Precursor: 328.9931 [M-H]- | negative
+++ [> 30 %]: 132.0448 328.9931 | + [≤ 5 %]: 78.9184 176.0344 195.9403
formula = C15H11BrN2O2
fragments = 132.0448 C8H6NO-
groups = amide; benzene ring; pyridine; furan; aryl bromide
name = N-(3-bromophenyl)-5-methylfuro[3,2-b]pyridine-2-carboxamide
smiles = o1c(C(=O)Nc2cccc(Br)c2)cc2nc(C)ccc12
instrument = Orbitrap ID-X
collision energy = 20% (normalized)
